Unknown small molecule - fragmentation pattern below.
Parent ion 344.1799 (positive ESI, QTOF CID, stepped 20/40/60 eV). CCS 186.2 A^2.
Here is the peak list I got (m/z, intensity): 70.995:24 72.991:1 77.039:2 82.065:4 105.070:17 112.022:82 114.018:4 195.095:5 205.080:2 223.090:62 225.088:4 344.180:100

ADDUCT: [M+H]+
FORMULA: C19H25N3OS
SMILES: Cc1nc(CN2CCC(C(=O)NCc3ccccc3C)CC2)cs1
